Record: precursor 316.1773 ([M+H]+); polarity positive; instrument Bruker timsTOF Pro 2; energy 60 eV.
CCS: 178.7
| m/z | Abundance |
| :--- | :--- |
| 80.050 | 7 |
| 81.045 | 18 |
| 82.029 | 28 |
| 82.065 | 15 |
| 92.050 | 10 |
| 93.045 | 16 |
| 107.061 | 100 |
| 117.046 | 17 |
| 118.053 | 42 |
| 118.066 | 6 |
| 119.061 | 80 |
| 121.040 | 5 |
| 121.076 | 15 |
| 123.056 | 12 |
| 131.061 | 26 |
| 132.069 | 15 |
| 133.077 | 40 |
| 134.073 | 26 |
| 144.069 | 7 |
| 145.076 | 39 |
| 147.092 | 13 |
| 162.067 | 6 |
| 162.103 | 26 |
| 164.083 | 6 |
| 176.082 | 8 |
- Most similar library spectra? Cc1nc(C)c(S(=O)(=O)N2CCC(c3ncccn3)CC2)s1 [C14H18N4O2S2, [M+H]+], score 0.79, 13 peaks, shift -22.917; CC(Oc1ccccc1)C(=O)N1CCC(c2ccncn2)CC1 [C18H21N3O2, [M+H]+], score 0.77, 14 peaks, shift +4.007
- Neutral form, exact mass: 315.1695
- Candidate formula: C16H21N5O2
- Assign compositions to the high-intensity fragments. 145.076 C9H9N2+; 133.077 C8H9N2+; 119.061 C7H7N2+; 118.053 C7H6N2+; 107.061 C6H7N2+
- Connectivity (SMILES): COCc1nc(OC)cc(N2CCC(c3ncccn3)CC2)n1
- Name: 4-methoxy-2-(methoxymethyl)-6-[4-(pyrimidin-2-yl)piperidin-1-yl]pyrimidine
